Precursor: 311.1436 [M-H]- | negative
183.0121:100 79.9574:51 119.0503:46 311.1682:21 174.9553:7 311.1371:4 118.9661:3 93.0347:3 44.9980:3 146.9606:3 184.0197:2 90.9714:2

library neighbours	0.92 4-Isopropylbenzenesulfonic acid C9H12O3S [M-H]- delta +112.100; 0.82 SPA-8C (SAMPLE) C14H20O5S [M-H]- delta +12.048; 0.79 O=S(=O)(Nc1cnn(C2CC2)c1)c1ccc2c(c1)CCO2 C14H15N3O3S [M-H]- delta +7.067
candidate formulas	C15H24N2O3S (+0.4 ppm), C13H26FO5P (+2.2 ppm), C12H25FN2O4S (-3.3 ppm), C12H22F2N2O5 (+3.8 ppm); 17 CHNOPSFCl formulas within 5 ppm
formula	C15H24N2O3S
precursor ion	C15H23N2O3S-
fragments	93.0347 C6H5O-; 79.9574 O3S-
groups	carboxylic acid, methoxy, tertiary amine, piperidine, thiazole
smiles	C(c1nc(C(C)(C)C)cs1)N1CCC(OC)(C(=O)O)CC1
instrument	Orbitrap ID-X, MSn scans merged into one pseudo-MS2
collision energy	merged NCE 20/40/60
